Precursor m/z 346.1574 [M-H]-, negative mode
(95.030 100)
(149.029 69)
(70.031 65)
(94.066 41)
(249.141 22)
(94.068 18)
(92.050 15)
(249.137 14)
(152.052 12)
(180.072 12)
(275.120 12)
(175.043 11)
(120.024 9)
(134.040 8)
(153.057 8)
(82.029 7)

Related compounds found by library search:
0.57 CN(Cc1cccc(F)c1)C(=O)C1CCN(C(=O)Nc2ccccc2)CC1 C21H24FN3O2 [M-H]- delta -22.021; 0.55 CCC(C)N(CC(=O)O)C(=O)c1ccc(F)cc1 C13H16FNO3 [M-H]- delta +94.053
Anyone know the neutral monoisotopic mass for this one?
347.1645
Candidate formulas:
C9H24F2N7O3P (+0.1 ppm), C18H22FN3O3 (+0.5 ppm), C11H22FN9OS (-1.5 ppm), C16H27FNO4P (-4.3 ppm); 49 CHNOPSFCl formulas within 10 ppm
Which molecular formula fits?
C18H22FN3O3
Q: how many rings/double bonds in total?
9
Which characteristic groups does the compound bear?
amide, imide, urea, benzene ring, aryl fluoride
2D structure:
O=C1CCN(CC(=O)NC(c2ccc(F)cc2)C2CCCC2)C(=O)N1
MS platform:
Bruker timsTOF Pro 2
Energy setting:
60 eV
CCS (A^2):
183.8
